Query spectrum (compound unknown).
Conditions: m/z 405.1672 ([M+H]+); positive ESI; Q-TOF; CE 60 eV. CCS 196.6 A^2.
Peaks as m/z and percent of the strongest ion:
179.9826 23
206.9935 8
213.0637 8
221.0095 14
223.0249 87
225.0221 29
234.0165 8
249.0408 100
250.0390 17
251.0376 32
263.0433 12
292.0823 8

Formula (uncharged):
C18H24ClF3N4O
Functional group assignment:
amide; tertiary amine; pyridine; piperidine; piperazine; trifluoromethyl; aryl chloride
Give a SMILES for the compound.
c1(N2CCN(C(C)C(=O)N3CCCCC3)CC2)ncc(C(F)(F)F)cc1Cl
